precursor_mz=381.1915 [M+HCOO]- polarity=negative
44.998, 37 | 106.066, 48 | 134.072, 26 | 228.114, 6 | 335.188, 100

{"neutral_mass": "336.1950", "formula": "C20H24N4O", "smiles": "Cc1cccc(NC(=O)C2CCN(c3ccc(C4CC4)nn3)CC2)c1", "instrument": "Orbitrap ID-X, MSn scans merged into one pseudo-MS2", "collision_energy": "stepped or merged NCE 15/20/40/60"}
